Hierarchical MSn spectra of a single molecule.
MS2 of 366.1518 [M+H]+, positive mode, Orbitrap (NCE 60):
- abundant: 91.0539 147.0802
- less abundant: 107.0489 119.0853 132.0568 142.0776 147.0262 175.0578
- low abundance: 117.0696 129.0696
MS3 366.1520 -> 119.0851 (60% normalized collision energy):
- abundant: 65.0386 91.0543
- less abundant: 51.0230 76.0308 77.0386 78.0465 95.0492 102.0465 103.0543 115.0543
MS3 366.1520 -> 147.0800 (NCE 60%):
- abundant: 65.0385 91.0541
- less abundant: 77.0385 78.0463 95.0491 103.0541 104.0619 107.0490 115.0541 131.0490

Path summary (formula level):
C22H24NO2S+ -(C13H13NO2S)-> C9H11+
C22H24NO2S+ -(C12H13NOS)-> C10H11O+
{"formula": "C22H23NO2S", "smiles": "COc1ccccc1C1(C(=O)NC(C)Cc2csc3ccccc23)CC1"}
